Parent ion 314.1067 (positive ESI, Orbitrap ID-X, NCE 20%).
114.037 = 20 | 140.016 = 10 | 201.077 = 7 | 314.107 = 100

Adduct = [M+H]+
Neutral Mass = 313.0997
Candidate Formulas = C15H15N5OS (-1.0 ppm), C12H13F2N5O3 (+2.5 ppm), C10H19NO10 (-4.7 ppm); 22 CHNOPSFCl formulas within 5 ppm
Formula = C15H15N5OS
Fragments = 201.077 C10H9N4O+, 140.016 C6H6NOS+, 114.037 C5H8NS+
Groups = amide, benzene ring, thiazole
Smiles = c1c(NC(=O)c2sc(C)nc2C)cccc1-c1n[nH]c(C)n1
